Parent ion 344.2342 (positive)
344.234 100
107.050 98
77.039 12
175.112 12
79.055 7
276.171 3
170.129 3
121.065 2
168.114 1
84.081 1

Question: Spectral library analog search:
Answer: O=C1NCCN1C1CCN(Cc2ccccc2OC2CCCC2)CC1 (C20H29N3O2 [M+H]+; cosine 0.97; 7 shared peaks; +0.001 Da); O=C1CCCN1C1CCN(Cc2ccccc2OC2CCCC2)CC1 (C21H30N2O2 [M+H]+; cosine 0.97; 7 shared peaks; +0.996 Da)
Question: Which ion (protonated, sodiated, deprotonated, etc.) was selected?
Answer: [M+H]+
Question: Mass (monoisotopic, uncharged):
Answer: 343.2260
Question: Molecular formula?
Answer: C20H29N3O2
Question: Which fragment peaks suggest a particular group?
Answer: 77.039 = phenyl
Question: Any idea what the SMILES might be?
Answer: O=C1NCCN1C1CCCN(Cc2ccccc2OC2CCCC2)C1
Question: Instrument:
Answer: Bruker timsTOF Pro 2
Question: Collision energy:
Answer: stepped 20/40/60 eV
Question: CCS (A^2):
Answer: 181.4
